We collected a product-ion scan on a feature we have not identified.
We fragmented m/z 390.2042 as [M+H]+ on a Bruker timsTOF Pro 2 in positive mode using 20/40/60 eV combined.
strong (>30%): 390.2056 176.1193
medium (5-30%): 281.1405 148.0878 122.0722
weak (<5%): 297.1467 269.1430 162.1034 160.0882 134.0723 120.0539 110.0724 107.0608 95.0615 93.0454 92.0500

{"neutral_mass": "389.1964", "precursor_ion": "C21H24N7O+", "fragments": "281.1405 C16H17N4O+; 176.1193 C10H14N3+; 148.0878 C8H10N3+", "formula": "C21H23N7O", "rdbe": "14", "groups": "amide; aniline nitrogen; benzene ring; piperidine", "smiles": "Cc1ccc(N2CCCC(Nc3ccc(C(=O)Nc4ccccc4)nn3)C2)nn1"}
